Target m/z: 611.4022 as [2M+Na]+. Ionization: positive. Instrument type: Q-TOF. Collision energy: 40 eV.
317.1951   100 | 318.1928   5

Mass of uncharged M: 294.2056
What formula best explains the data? C15H26N4O2
Main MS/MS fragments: 317.1951 C15H26N4NaO2+
